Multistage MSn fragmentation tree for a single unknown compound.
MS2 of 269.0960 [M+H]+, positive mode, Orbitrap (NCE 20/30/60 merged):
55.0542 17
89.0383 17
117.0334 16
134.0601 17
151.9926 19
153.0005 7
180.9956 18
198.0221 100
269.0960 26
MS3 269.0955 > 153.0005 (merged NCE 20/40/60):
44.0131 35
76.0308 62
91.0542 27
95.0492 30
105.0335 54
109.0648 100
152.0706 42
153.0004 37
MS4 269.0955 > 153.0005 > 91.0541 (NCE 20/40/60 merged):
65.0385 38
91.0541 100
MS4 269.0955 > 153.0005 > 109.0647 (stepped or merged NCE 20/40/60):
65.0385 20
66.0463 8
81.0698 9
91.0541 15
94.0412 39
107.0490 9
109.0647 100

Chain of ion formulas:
C12H17N2O3S+ -(C5H12N2O)-> C7H5O2S+
Formula: C12H16N2O3S
Which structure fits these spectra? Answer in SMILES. Cc1ccc(S(N)(=O)=O)c(C(=O)NCC2CC2)c1
